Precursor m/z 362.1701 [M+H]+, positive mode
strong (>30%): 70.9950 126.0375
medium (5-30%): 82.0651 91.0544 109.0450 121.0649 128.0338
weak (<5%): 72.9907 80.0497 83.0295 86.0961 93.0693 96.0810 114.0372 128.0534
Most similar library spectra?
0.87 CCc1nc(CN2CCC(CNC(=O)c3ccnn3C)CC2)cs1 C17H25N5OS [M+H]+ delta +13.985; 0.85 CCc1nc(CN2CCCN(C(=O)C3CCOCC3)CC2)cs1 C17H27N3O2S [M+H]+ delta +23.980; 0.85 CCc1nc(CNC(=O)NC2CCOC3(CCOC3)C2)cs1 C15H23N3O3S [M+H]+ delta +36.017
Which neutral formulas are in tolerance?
C19H24FN3OS (+1.1 ppm), C11H20FN9O4 (+1.6 ppm), C15H24FN3O6 (-5.8 ppm), C11H23ClF3N7O (+6.5 ppm); 64 CHNOPSFCl formulas within 10 ppm
Formula:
C19H24FN3OS
The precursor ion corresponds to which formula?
C19H25FN3OS+
Which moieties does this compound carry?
amide; tertiary amine; benzene ring; piperidine; thiazole; aryl fluoride
SMILES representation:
CCc1nc(CN2CCC(C(=O)NCc3ccc(F)cc3)CC2)cs1
Instrument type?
Bruker timsTOF Pro 2
Collision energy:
60 eV
CCS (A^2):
189.1
